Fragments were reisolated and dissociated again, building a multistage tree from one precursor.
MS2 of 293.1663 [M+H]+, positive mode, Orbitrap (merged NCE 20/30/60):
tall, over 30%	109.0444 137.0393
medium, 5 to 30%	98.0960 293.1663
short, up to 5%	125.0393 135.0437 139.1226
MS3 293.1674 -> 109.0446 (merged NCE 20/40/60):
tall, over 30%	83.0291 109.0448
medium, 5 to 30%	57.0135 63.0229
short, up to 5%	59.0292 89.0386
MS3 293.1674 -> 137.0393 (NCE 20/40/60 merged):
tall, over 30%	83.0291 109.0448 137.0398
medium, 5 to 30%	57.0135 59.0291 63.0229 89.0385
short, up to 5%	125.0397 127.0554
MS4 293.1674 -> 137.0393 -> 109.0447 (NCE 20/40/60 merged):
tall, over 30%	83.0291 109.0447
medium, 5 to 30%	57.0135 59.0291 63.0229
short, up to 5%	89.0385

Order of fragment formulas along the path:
C16H22FN2O2+ -(C9H16N2O2)-> C7H6F+
C16H22FN2O2+ -(C8H16N2O)-> C8H6FO+ -(CO)-> C7H6F+
formula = C16H21FN2O2
smiles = N1(C(=O)c2ccc(F)cc2C)CCC(CNC(C)=O)CC1
